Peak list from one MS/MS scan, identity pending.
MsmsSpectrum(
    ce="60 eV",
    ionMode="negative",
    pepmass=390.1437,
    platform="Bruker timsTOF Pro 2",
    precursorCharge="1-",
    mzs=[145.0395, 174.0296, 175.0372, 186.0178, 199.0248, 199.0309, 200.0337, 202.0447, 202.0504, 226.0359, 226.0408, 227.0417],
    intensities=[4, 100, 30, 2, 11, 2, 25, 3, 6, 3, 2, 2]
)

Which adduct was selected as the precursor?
[M-H]-
Deduce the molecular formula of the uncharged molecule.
C20H20F3N3O2
SMILES:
CC(C)N(Cc1cc(O)cc(C(F)(F)F)c1)Cc1nnc(-c2ccccc2)o1
